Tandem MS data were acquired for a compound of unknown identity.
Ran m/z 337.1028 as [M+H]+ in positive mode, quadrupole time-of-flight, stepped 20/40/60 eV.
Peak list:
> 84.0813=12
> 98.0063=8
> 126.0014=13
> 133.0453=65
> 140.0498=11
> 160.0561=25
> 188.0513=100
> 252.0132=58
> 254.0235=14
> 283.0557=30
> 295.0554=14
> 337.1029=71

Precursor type [M+H]+; M(neutral) = 337.1028 - 1.0073 = 336.0955 Da.
Elemental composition C16H17FN2O3S (+3.4 ppm, RDBE 9), picked from 94 formulas within 10 ppm.
Fragment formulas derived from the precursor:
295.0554 C13H12FN2O3S+, loss of C3H6
283.0557 C12H12FN2O3S+, loss of C4H6
252.0132 C11H7FNO3S+, loss of C5H11N
188.0513 C11H7FNO+, loss of C5H11NO2S
160.0561 C10H7FN+, loss of C6H11NO3S
Parts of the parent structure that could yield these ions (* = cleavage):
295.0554 *CN(C)S(=O)(=O)c1cccnc1Oc1ccc(F)cc1
283.0557 *N(C)S(=O)(=O)c1cccnc1Oc1ccc(F)cc1
252.0132 *S(=O)(=O)c1cccnc1Oc1ccc(F)cc1
188.0513 *c1cccnc1Oc1ccc(F)cc1
What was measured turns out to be CN(CC1CC1)S(=O)(=O)c1cccnc1Oc1ccc(F)cc1, i.e. C16H17FN2O3S.
